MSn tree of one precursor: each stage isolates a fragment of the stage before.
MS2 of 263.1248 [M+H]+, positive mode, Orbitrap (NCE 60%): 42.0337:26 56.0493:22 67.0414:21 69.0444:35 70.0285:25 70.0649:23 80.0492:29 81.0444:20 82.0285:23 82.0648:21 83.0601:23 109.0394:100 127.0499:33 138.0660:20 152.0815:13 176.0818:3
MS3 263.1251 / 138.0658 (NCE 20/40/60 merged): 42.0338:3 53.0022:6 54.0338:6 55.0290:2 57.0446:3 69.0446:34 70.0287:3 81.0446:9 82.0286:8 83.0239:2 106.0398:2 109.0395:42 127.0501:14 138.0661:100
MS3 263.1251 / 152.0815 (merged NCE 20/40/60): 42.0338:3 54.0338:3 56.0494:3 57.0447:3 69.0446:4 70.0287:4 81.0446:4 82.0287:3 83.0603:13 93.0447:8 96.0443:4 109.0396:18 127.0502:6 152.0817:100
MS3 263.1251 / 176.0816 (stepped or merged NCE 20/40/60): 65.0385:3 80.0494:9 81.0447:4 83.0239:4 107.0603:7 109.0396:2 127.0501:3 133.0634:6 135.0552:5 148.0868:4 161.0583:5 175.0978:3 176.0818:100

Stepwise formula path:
C11H15N6O2+, minus C5H7N3O gives C6H8N3O+
C11H15N6O2+, minus C4H5N3O gives C7H10N3O+
1. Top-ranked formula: C11H14N6O2
2. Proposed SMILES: COc1ccnc(N2CC(O)(c3cnnn3C)C2)n1
